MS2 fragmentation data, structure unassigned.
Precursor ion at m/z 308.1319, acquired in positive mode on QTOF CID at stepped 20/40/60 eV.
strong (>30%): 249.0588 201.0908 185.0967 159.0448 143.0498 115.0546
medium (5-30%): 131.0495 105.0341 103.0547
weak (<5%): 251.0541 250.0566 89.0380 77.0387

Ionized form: [M+H]+
exact_mass_neutral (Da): 307.1242
Ion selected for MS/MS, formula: C16H22NO3S+
Propose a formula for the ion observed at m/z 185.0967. C13H13O+
Hallmark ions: 77.0387 = phenyl
Determine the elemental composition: C16H21NO3S
Note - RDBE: 7
functional_groups: sulfonamide; benzene ring
Which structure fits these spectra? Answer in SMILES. CCCOc1ccc(S(=O)(=O)NC(C)C)c2ccccc12
